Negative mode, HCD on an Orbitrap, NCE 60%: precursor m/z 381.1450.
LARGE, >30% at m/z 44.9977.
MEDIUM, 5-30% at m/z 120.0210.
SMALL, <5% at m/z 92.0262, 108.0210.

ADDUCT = [M+HCOO]-
NEUTRAL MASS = 336.1474
CANDIDATE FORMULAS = C15H21ClN6O (+0.8 ppm), C12H21F5N2O3 (-1.3 ppm), C20H20N2O3 (-1.8 ppm), C14H25ClN2O5 (+4.8 ppm); 27 CHNOPSFCl formulas within 5 ppm
FORMULA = C20H20N2O3
FRAGMENTS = 120.0210 C7H4O2-, 92.0262 C6H4O-
GROUPS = amide; benzene ring; pyridine; furan
SMILES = CC(C)Oc1ccc(C(=O)NCc2cncc(-c3ccoc3)c2)cc1
